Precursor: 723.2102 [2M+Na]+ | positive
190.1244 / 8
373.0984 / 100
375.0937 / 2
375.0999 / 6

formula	C17H19FN2O3S
precursor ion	C34H38F2N4NaO6S2+
smiles	O=S(=O)(c1cncc(F)c1)N(c1ccc(OC)cc1)C(C)C1CC1
instrument	Bruker timsTOF Pro 2
collision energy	stepped 20/40/60 eV
ccs	260.8
